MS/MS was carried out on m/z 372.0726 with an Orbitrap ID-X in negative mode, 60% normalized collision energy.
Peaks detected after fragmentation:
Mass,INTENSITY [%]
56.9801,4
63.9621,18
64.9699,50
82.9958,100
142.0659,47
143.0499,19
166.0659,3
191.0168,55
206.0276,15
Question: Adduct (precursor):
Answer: [M-H]-
Question: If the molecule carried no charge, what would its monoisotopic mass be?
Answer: 373.0806
Question: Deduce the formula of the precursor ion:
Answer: C19H18NO3S2-
Question: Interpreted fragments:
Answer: 206.0276 C10H8NO2S-; 191.0168 C10H7O2S-; 82.9958 C4H3S-; 64.9699 HO2S-; 63.9621 O2S-
Question: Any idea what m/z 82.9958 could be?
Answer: C4H3S-
Question: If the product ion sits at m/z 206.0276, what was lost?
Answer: C9H10OS
Question: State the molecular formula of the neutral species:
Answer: C19H19NO3S2
Question: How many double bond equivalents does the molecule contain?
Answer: 11
Question: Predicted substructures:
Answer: alcohol; sulfonamide; benzene ring; thiophene
Question: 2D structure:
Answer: O=S(=O)(NCC(O)(c1cccs1)C1CC1)c1cccc2ccccc12
